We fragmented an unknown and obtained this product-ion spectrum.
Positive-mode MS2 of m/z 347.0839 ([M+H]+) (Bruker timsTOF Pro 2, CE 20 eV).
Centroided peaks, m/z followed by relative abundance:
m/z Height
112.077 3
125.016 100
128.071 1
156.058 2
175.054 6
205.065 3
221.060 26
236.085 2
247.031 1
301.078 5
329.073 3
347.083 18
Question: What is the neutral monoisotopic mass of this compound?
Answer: 346.0754
Question: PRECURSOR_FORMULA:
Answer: C14H20ClN2O4S+
Question: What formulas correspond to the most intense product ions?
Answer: 301.078 C13H18ClN2O2S+; 221.060 C7H13N2O4S+; 125.016 C5H5N2S+
Question: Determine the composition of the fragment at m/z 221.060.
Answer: C7H13N2O4S+
Question: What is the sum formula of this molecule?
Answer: C14H19ClN2O4S
Question: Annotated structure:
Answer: CN(Cc1cccc(Cl)c1)S(=O)(=O)N1CCC(C(=O)O)CC1
